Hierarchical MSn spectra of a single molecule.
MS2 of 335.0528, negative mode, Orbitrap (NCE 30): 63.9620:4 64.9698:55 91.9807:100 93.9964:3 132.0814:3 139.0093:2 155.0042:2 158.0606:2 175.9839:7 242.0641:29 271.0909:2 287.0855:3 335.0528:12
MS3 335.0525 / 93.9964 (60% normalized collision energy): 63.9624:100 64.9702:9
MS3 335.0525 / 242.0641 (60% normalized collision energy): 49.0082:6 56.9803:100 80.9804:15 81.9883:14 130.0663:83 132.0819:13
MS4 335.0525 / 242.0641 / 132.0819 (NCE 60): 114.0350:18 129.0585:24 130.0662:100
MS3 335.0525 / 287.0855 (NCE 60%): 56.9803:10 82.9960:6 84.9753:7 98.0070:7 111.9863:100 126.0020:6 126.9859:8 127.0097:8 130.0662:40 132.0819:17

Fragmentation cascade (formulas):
C15H15N2O3S2-, minus C14H11NOS gives CH4NO2S-
C15H15N2O3S2-, minus CH3NO2S gives C14H12NOS-, minus C5H2OS gives C9H10N-
C15H15N2O3S2-, minus OS gives C15H15N2O2S-
- which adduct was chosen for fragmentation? [M-H]-
- Formula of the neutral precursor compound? C15H16N2O3S2
- Annotated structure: N(C)S(=O)(=O)c1csc(C(=O)N2CCc3cccc(C)c32)c1
